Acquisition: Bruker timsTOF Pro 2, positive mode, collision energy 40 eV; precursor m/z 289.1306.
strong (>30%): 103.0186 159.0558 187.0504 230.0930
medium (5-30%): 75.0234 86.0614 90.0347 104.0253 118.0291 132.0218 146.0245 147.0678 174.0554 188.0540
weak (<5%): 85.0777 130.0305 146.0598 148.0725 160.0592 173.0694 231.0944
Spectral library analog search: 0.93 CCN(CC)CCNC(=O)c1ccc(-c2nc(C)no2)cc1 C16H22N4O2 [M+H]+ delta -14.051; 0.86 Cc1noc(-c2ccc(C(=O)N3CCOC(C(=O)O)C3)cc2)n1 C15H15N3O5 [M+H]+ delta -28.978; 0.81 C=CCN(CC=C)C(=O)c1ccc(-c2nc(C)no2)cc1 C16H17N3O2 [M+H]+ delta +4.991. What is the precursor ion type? [M+H]+. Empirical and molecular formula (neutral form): C14H16N4O3. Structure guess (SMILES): CC(=O)NCCNC(=O)c1ccc(-c2nc(C)no2)cc1.
